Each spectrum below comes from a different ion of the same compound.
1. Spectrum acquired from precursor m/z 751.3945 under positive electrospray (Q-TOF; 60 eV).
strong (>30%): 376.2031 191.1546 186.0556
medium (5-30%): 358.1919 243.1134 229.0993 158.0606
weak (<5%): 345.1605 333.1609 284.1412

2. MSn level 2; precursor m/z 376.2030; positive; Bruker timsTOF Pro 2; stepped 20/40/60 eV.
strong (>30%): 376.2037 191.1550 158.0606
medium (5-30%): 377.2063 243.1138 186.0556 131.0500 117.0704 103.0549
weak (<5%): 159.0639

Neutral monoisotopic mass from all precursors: 375.1936 from 751.3945 as [2M+H]+; 375.1957 from 376.2030 as [M+H]+.
{"formula": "C23H25N3O2", "fragments": "from the [M+H]+ precursor, 243.1138 C14H15N2O2+, 191.1550 C12H19N2+, 186.0556 C11H8NO2+, 158.0606 C10H8NO+, 103.0549 C8H7+", "smiles": "CN1CCN(C(=O)Cc2cc3ccccc3c(=O)[nH]2)CC1Cc1ccccc1"}
